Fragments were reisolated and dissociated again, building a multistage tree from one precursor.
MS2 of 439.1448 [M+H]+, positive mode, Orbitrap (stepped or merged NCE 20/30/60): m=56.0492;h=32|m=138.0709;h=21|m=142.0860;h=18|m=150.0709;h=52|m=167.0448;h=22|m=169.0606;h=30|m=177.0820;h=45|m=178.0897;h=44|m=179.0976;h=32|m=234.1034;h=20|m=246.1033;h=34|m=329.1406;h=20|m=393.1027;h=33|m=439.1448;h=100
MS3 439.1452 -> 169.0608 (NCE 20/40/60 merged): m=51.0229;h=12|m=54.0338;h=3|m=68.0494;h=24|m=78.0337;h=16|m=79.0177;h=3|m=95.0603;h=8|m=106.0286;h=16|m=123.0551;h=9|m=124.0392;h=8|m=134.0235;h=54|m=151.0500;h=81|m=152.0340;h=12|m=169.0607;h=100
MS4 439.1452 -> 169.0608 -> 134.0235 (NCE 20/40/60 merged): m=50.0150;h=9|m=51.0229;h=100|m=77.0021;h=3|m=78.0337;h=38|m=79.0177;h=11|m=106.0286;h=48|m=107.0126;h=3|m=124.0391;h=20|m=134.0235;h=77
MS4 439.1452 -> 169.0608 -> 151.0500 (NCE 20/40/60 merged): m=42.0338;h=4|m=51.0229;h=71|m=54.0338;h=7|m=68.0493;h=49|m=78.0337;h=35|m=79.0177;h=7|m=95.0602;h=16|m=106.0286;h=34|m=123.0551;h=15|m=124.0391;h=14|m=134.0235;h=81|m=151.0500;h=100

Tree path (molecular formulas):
C19H24FN4O5S+ -(C12H15FN2O2S)-> C7H9N2O3+ -(H5NO)-> C7H4NO2+
C19H24FN4O5S+ -(C12H15FN2O2S)-> C7H9N2O3+ -(H2O)-> C7H7N2O2+
- Which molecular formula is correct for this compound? C19H23FN4O5S
- Canonical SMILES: CCOC(=O)C1=CN(CC(=O)N2CCN(c3ccc(F)cc3)CC2)S(=O)(=O)N=C1C
